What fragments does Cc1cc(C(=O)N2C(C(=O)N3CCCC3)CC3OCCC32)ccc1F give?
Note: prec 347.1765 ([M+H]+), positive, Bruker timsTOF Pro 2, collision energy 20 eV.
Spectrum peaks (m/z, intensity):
> 137.040 : 23
> 248.109 : 100
> 276.104 : 15
> 347.177 : 12
CCS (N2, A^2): 179.9
